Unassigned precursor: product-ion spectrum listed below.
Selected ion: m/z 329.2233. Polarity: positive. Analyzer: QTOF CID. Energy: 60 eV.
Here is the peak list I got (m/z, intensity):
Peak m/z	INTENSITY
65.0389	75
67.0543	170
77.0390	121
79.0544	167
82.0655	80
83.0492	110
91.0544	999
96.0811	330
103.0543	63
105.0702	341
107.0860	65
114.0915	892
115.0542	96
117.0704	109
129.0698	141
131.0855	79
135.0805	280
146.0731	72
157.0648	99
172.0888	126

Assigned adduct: [M+H]+. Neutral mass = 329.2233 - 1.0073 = 328.2160 Da.
A 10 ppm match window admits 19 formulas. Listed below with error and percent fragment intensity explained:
C17H29FN2O3 -0.6 ppm, 82%
C20H28N2O2 +2.9 ppm, 100%
C15H29ClN6 +5.5 ppm, 66%
C17H32N2O2S -7.4 ppm, 82%
C13H25FN8O +7.6 ppm, 92%
C20H28N2O2 explains the most fragment signal, so it is taken as the formula (+2.9 ppm, 8 rings plus double bonds).
Can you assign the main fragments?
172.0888 C12H12O+, loss of C8H17N2O
129.0698 C10H9+, loss of C10H20N2O2
114.0915 C6H12NO+, loss of C14H17NO
105.0702 C8H9+, loss of C12H20N2O2
96.0811 C6H10N+, loss of C14H19NO2
91.0544 C7H7+, loss of C13H22N2O2; benzyl/tropylium
79.0544 C6H7+, loss of C14H22N2O2
77.0390 C6H5+, loss of C14H24N2O2; phenyl
67.0543 C5H7+, loss of C15H22N2O2
Record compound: (3aR,6aS)-N-[(2-phenylcyclohexyl)methyl]-hexahydro-1H-furo[3,4-c]pyrrole-5-carboxamide [C20H28N2O2] O=C(NCC1CCCCC1c1ccccc1)N1CC2COCC2C1
